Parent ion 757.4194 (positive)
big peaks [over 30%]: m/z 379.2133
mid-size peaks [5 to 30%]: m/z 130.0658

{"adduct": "[2M+H]+", "neutral_mass": "378.2056", "formula": "C22H26N4O2", "rdbe": "12", "groups": "amide; tertiary amine; benzene ring; indole", "smiles": "CCN(CC(=O)Nc1cccc(C(=O)N(C)C)c1)Cc1ccc2[nH]ccc2c1", "name": "3-(2-{ethyl[(1H-indol-5-yl)methyl]amino}acetamido)-N,N-dimethylbenzamide", "instrument": "Bruker timsTOF Pro 2", "collision_energy": "20 eV", "ccs": "268.7"}
